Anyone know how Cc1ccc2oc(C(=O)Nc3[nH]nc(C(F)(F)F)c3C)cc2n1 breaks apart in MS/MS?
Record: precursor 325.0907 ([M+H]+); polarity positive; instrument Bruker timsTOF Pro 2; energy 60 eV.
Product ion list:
134.0606 [100]
77.0395 [78]
106.0658 [63]
79.0551 [59]
172.0325 [50]
104.0502 [41]
105.0575 [24]
133.0524 [19]
118.0293 [17]
90.0342 [7]
122.0352 [6]
159.0556 [5]
